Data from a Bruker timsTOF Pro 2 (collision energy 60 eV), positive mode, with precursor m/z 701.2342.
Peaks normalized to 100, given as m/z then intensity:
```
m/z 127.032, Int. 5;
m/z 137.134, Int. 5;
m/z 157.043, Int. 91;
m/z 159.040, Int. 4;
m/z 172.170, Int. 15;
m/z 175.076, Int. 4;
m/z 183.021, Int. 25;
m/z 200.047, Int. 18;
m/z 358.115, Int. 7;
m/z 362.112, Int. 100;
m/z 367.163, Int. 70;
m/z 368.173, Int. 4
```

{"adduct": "[2M+Na]+", "formula": "C18H17N3O4", "groups": "amide, methoxy, benzene ring, furan", "smiles": "COc1ccc(C2CC2C(=O)NCc2noc(-c3ccco3)n2)cc1"}
